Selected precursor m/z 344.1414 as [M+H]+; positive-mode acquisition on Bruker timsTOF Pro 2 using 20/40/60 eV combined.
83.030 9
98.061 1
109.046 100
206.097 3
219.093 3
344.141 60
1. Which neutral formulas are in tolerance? C10H25N5O4S2 (-2.0 ppm), C18H18FN3O3 (+2.6 ppm), C18H21N3O2S (-3.9 ppm), C15H22ClF4NO (+4.4 ppm); 60 CHNOPSFCl formulas within 10 ppm
2. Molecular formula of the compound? C18H18FN3O3
3. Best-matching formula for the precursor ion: C18H19FN3O3+
4. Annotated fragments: 109.046 C7H6F+
5. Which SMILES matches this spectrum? CC1(C(=O)Nc2ccc(=O)n(Cc3cccc(F)c3)c2)CCC(=O)N1
6. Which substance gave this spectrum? (2S)-N-{1-[(3-fluorophenyl)methyl]-6-oxo-1,6-dihydropyridin-3-yl}-2-methyl-5-oxopyrrolidine-2-carboxamide
